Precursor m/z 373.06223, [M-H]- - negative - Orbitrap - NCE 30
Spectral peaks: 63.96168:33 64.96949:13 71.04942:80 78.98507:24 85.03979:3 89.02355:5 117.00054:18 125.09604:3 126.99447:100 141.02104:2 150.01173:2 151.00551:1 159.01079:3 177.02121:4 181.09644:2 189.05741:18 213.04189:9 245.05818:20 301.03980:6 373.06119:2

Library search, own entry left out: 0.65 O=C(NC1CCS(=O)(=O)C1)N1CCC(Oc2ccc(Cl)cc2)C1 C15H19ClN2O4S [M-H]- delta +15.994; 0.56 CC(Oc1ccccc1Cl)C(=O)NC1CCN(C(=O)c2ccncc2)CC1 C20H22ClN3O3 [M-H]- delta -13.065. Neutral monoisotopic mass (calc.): 374.0703. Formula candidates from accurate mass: C9H19F4N2O5PS (+1.8 ppm), C15H19ClN2O5S (-2.2 ppm), C15H22Cl2F2O2S (+2.5 ppm), C14H17ClFN4O3P (-4.2 ppm); 84 CHNOPSFCl formulas within 5 ppm. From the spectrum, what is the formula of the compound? C15H19ClN2O5S. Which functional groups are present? amide; sulfone; benzene ring; aryl chloride. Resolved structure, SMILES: c1(Cl)ccc(OC(C)C(=O)NNC(=O)CC2CCS(=O)(=O)C2)cc1.
